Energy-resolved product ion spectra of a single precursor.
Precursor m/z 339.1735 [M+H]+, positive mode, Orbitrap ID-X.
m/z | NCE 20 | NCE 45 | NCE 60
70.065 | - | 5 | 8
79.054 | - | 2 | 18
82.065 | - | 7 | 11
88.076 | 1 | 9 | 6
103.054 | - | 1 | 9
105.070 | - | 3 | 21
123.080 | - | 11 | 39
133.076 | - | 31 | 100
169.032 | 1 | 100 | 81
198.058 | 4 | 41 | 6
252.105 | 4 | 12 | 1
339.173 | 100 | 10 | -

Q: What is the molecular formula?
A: C17H26N2O3S
Q: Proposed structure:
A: O=S(=O)(c1ccc(CC)cc1)N1CCC(N2CCC(O)C2)CC1
